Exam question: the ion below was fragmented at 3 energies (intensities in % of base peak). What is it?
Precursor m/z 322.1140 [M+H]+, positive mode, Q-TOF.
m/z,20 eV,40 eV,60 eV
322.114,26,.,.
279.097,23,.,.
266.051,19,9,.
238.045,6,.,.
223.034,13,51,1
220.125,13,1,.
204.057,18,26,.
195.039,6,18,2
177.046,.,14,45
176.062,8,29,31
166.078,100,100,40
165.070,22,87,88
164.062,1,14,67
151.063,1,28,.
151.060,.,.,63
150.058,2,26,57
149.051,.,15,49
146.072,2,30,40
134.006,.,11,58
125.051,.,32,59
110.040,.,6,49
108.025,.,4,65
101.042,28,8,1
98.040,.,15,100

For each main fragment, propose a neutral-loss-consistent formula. 266.051 C10H9FN5OS+, 110.040 C6H5FN+, 108.025 C6H3FN+, 101.042 C5H9S+
What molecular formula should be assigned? C14H16FN5OS
Any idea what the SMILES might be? c1cc(-n2nnnc2C)cc(NC(=O)CSCC(=C)C)c1F
